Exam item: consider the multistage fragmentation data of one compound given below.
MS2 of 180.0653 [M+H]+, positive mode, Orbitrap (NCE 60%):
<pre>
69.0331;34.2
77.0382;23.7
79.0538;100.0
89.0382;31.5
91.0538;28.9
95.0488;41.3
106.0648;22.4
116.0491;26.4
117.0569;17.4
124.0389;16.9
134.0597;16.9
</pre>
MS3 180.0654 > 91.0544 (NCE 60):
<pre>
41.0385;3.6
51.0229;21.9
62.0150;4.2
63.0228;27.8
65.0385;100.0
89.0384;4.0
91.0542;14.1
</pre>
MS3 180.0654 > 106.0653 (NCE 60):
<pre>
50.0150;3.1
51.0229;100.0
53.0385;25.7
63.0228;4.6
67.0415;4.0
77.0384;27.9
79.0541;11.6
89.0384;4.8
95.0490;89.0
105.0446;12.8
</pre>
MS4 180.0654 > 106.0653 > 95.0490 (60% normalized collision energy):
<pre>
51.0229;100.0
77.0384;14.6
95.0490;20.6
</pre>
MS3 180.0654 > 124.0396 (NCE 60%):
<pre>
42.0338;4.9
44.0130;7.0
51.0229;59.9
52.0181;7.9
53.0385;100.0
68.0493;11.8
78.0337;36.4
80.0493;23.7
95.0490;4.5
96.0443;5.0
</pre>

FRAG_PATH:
C9H10NO3+ -(C2H2O3)-> C7H8N+
C9H10NO3+ -(C3H4O)-> C6H6NO2+
- Which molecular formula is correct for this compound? C9H9NO3
- Predicted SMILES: O=C(O)c1cc(C2CC2)[nH]c(=O)c1
